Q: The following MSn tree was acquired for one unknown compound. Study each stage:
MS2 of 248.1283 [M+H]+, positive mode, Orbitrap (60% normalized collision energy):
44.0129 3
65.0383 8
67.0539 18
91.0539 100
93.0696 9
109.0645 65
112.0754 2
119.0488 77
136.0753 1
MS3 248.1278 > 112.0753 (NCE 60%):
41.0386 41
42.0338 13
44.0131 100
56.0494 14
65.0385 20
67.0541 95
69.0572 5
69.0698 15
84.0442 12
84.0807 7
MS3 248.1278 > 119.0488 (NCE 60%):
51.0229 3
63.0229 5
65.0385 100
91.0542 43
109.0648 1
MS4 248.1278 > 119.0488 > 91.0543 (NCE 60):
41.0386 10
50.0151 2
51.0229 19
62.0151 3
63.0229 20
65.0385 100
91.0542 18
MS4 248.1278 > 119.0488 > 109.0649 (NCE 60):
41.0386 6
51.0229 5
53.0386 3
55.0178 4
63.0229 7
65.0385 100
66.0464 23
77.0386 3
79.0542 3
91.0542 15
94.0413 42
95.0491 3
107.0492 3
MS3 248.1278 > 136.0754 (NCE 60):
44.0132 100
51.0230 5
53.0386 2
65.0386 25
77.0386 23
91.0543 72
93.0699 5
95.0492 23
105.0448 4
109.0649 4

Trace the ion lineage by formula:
C14H18NO3+ -(C8H8O2)-> C6H10NO+
C14H18NO3+ -(C6H11NO2)-> C8H7O+ -(CO)-> C7H7+
C14H18NO3+ -(C6H8O2)-> C8H10NO+
1. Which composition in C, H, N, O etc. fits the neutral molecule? C14H17NO3
2. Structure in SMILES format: Cc1cccc(C(=O)NC2CCC(C(=O)O)C2)c1
